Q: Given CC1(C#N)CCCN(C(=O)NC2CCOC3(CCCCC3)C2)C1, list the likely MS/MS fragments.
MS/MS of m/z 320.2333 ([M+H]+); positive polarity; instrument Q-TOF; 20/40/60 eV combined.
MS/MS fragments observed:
168.1136 999 C8H14N3O+
151.0869 828 C8H11N2O+
320.2339 285 C18H30N3O2+
153.1279 259 C10H17O+
194.1292 189 C10H16N3O+
108.0814 179 C7H10N+
224.1399 174 C11H18N3O2+
135.1173 164 C10H15+
81.0706 148 C6H9+
91.0550 119 C7H7+
93.0705 109 C7H9+
79.0551 100 C6H7+
125.1079 89 C7H13N2+
107.0861 72 C8H11+
206.1289 69 C11H16N3O+
77.0393 58 C6H5+
109.1019 54 C8H13+
93.0578 49 C6H7N+
67.0550 42 C5H7+
124.0759 22 C7H10NO+
